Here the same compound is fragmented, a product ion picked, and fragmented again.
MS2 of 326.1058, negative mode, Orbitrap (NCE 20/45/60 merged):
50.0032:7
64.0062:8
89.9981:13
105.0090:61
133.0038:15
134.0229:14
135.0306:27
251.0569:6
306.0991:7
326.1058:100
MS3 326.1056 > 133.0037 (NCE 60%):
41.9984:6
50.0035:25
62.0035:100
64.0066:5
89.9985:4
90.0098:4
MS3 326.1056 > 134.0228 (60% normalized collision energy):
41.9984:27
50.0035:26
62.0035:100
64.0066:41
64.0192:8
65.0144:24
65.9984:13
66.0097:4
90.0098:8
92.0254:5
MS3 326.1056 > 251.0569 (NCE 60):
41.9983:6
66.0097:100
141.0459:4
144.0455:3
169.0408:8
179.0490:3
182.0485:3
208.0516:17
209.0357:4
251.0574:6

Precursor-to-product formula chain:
C16H13FN5O2- -(C11H11FNO)-> C5H2N4O-
C16H13FN5O2- -(C3H6FN)-> C13H7N4O2-
1. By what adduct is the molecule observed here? [M-H]-
2. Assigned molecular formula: C16H14FN5O2
3. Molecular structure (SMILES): O=C(c1[nH]nc2nc[nH]c(=O)c12)N(Cc1ccccc1F)C1CC1
